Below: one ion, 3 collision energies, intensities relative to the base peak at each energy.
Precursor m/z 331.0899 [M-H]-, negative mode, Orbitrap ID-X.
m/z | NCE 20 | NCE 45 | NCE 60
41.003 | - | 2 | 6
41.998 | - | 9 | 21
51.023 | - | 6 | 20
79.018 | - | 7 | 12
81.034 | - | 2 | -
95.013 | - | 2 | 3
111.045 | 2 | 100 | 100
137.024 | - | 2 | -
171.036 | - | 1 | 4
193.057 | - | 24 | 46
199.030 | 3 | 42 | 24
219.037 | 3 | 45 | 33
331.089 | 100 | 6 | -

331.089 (C17H13F2N2O3-) dominates at low energy and 111.045 (C6H7O2-) at high energy.
Question: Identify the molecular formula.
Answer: C17H14F2N2O3
Question: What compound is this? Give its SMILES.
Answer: COCc1ccc(C(=O)Nc2cc(C)nc3c(F)cc(F)cc23)o1
